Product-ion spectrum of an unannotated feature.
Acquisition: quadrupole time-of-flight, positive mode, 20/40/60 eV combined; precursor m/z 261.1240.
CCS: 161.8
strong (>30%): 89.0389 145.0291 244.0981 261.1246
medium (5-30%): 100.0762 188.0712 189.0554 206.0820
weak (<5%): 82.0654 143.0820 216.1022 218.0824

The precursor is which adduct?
[M+H]+
Monoisotopic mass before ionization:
260.1161
Calculated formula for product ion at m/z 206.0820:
C11H12NO3+
Characteristic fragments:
100.0762 = methylene-morpholinium
What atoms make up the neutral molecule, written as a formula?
C14H16N2O3
Detected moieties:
amide, primary amine, benzene ring, morpholine, furan
Which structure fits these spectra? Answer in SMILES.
NCC1CN(C(=O)c2cc3ccccc3o2)CCO1
Name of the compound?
1-[4-(1-benzofuran-2-carbonyl)morpholin-2-yl]methanamine
